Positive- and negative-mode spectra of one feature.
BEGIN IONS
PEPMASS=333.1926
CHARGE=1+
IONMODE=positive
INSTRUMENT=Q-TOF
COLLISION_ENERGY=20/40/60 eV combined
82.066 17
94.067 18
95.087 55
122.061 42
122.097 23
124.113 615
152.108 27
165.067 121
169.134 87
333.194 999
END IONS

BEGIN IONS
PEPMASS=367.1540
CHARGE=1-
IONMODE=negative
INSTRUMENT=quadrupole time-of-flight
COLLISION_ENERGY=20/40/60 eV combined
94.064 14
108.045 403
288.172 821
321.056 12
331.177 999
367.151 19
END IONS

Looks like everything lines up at 332.1853 from 333.1926 as [M+H]+, 332.1846 from 367.1540 as [M+Cl]- neutral.
1. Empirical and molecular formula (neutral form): C17H24N4O3
2. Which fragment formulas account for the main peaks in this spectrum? from the [M+H]+ precursor, 169.134 C9H17N2O+, 165.067 C8H9N2O2+, 124.113 C8H14N+, 122.061 C7H8NO+, 95.087 C7H11+
3. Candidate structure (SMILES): C1CCCC2(C(=O)NCc3cn(C4CC4)c(=O)[nH]c3=O)CCNC12
